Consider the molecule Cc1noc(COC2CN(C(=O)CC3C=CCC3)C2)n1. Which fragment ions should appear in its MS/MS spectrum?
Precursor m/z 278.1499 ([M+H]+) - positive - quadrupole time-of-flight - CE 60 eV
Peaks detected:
0-5%:
83.061 / 91.055 / 98.047 / 168.068 / 169.073
5-30%:
65.039 / 69.045 / 79.054 / 81.070 / 95.060 / 97.040 / 183.094
30-100%:
67.054
Collision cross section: 161.7
